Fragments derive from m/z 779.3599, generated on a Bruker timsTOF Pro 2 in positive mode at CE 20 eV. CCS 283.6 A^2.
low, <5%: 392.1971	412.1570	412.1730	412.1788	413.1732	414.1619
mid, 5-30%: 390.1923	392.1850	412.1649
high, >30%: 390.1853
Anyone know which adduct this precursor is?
[2M+H]+
Which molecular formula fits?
C20H27N3O3S
